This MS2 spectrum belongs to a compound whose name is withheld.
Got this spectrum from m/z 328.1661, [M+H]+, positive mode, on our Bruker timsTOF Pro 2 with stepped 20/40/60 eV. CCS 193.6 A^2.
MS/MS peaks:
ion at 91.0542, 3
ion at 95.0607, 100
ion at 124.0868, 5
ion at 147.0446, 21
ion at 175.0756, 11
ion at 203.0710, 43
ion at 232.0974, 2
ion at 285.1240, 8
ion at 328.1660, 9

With [M+H]+ as the ion type, we get M = 328.1661 - 1.0073 = 327.1588.
36 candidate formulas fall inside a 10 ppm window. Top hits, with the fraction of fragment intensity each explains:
C11H21N9OS -0.5 ppm, 100%
C18H21N3O3 +1.6 ppm, 100%
C15H22FN3O4 -1.9 ppm, 100%
Candidate C18H21N3O3 preferred (+1.6 ppm, RDBE 10); candidates such as C11H21N9OS achieve the same coverage only with more heteroatom kinds.
Assigned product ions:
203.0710 C12H11O3+, loss of C6H11N3
175.0756 C11H11O2+, loss of C7H11N3O
147.0446 C9H7O2+, loss of C9H15N3O
124.0868 C6H10N3+, loss of C12H12O3
95.0607 C5H7N2+, loss of C13H15NO3
91.0542 C7H7+, loss of C11H15N3O3; benzyl/tropylium
Give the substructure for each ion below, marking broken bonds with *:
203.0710 *C(=O)C1=Cc2cc(OCC)ccc2OC1
175.0756 *C1=Cc2cc(OCC)ccc2OC1
147.0446 *Oc1ccc2c(c1)C=C(*)CO2
124.0868 *N(C)Cc1cnn(C)c1
These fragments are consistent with 6-ethoxy-N-methyl-N-[(1-methyl-1H-pyrazol-4-yl)methyl]-2H-chromene-3-carboxamide, C18H21N3O3 (CCOc1ccc2c(c1)C=C(C(=O)N(C)Cc1cnn(C)c1)CO2).
